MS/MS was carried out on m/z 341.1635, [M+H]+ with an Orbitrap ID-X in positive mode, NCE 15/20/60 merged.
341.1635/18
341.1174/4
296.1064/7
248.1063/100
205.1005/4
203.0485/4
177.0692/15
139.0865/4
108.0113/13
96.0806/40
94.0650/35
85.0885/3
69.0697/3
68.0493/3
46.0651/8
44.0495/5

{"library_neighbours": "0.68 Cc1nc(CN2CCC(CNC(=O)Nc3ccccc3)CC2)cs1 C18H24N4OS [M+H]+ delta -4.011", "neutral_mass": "340.1569", "formula": "C15H24N4O3S", "fragments": "296.1064 C13H18N3O3S+; 248.1063 C9H18N3O3S+; 177.0692 C6H13N2O2S+; 108.0113 C2H6NO2S+; 96.0806 C6H10N+; 94.0650 C6H8N+; 46.0651 C2H8N+; 44.0495 C2H6N+", "neutral_losses": "C2H7N (dimethylamine or ethylamine) to 296.1064", "smiles": "CN(C)S(=O)(=O)N1CCC(CNC(=O)Nc2ccccc2)CC1"}
